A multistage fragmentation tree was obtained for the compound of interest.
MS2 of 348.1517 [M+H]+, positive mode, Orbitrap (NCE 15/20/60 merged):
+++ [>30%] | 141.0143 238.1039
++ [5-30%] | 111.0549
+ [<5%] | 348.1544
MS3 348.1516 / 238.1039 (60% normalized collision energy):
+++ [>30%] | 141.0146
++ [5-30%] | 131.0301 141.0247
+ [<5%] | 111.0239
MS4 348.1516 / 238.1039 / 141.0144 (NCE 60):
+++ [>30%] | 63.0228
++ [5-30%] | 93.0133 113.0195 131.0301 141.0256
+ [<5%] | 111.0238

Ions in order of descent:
C18H20F2N3O2+, minus C5H6N2O gives C13H14F2NO+, minus C6H11N gives C7H3F2O+
{"formula": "C18H19F2N3O2", "smiles": "Cc1ccc(OCC2CCN(C(=O)c3ccc(F)cc3F)CC2)nn1"}
